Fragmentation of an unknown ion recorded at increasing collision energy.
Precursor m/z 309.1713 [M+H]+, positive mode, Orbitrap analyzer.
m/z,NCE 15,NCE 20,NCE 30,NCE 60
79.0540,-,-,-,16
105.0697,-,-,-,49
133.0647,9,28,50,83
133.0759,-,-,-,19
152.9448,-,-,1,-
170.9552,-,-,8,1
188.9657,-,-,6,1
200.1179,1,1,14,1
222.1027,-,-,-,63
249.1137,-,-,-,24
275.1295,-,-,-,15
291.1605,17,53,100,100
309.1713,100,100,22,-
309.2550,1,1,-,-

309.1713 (C18H21N4O+) rules the low-energy spectrum, and 291.1605 (C18H19N4+) rules the high-energy one.
1. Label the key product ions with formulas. 291.1605 C18H19N4+, 275.1295 C17H15N4+, 249.1137 C15H13N4+, 133.0647 C9H9O+, 105.0697 C8H9+
2. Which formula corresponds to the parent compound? C18H20N4O
3. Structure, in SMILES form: Cc1ccc(C(=O)Nc2cccn3nc(C(C)C)nc23)cc1C
4. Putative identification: 3,4-DIMETHYL-N-[2-(PROPAN-2-YL)-[1,2,4]TRIAZOLO[1,5-A]PYRIDIN-8-YL]BENZAMIDE
